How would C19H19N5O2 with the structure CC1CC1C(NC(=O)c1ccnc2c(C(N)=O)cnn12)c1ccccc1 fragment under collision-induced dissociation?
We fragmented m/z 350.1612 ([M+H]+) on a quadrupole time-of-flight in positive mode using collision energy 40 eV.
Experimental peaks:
146.0357:100[C7H4N3O+] 189.0413:66[C8H5N4O2+] 145.1019:14[C11H13+] 118.0401:12[C6H4N3+] 145.0278:9 117.0699:6[C9H9+] 119.0243:5 333.1339:4[C19H17N4O2+]
Ion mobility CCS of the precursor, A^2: 192.4
